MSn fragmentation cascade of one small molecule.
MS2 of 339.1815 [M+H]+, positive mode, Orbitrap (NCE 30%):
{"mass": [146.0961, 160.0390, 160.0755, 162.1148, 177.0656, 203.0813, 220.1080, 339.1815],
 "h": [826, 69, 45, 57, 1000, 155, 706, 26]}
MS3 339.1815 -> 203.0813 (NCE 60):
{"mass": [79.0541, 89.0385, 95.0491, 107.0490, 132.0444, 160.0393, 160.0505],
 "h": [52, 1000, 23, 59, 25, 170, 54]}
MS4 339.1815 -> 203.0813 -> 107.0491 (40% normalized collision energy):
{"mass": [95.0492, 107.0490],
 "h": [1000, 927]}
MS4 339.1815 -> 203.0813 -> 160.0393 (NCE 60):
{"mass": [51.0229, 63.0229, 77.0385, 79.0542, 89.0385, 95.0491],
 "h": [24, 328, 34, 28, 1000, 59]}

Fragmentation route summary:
C19H23N4O2+ -(C8H12N2)-> C11H11N2O2+ -(C4H4N2O)-> C7H7O+
C19H23N4O2+ -(C8H12N2)-> C11H11N2O2+ -(C2H5N)-> C9H6NO2+
Formula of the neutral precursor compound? C19H22N4O2. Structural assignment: CN1CCN(C(=O)c2ccc(CNC(N)=O)cc2)Cc2ccccc21.
